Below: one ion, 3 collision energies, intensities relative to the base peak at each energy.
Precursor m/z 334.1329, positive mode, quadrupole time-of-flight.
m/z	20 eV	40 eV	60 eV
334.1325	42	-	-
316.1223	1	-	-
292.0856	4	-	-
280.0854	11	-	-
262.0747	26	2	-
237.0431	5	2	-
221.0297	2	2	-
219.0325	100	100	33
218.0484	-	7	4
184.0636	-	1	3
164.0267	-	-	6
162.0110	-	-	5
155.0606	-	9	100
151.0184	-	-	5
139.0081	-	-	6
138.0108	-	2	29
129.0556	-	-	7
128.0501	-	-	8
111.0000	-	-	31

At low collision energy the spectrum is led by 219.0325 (C11H8ClN2O+); at high energy, 155.0606 (C10H7N2+) takes over.
ADDUCT: [M+H]+
FORMULA: C17H20ClN3O2
SMILES: Cc1cn(-c2ccccc2Cl)nc1C(=O)N1CCOCCC1C
